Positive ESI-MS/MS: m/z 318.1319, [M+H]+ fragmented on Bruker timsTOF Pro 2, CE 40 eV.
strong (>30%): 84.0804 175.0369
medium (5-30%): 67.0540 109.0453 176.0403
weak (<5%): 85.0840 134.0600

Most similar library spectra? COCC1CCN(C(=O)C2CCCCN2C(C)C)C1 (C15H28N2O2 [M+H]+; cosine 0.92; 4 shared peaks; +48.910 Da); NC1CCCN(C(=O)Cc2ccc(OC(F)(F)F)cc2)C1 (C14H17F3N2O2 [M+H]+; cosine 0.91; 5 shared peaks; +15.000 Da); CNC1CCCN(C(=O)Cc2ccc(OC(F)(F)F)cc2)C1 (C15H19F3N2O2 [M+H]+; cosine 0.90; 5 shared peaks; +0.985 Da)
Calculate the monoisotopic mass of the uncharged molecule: 317.1239
Write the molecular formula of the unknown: C15H18F3NO3
What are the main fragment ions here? 175.0369 C8H6F3O+, 84.0804 C5H10N+, 67.0540 C5H7+
Determine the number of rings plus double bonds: 6
Molecular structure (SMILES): COCC1CCC1NC(=O)Cc1cccc(OC(F)(F)F)c1
